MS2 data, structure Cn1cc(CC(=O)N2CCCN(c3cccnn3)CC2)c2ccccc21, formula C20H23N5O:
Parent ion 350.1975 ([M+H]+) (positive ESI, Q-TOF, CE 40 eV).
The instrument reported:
(122.0715 8), (136.0875 18), (144.0813 100), (162.1029 4), (172.0761 21), (179.1295 30)
